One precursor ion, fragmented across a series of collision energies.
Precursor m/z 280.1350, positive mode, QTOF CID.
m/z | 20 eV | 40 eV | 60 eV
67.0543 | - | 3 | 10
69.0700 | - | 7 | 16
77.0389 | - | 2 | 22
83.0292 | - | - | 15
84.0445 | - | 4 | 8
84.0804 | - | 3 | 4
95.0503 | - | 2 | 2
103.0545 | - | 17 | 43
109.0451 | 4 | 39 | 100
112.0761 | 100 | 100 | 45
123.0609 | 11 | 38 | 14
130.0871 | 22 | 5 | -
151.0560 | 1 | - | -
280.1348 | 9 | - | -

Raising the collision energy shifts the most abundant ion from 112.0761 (C6H10NO+) to 109.0451 (C7H6F+).
1. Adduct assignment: [M+H]+
2. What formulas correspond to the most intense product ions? 130.0871 C6H12NO2+; 123.0609 C8H8F+; 112.0761 C6H10NO+; 109.0451 C7H6F+; 103.0545 C8H7+; 77.0389 C6H5+; 69.0700 C5H9+
3. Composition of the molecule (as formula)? C15H18FNO3
4. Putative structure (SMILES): O=C(CCc1ccc(F)cc1)NC1CCC(C(=O)O)C1
5. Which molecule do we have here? 3-[3-(4-fluorophenyl)propanamido]cyclopentane-1-carboxylic acid
